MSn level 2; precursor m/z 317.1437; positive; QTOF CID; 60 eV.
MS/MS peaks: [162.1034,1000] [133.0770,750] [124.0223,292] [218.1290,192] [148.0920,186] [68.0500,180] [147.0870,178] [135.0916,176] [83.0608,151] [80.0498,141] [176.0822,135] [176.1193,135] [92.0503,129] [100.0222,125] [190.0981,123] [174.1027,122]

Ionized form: [M+H]+
So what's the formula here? C16H20N4OS
Resolved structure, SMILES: Cc1cc(N2CCOC(c3nc(C)cs3)C2)nc(C2CC2)n1
Compound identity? 4-(2-cyclopropyl-6-methylpyrimidin-4-yl)-2-(4-methyl-1,3-thiazol-2-yl)morpholine
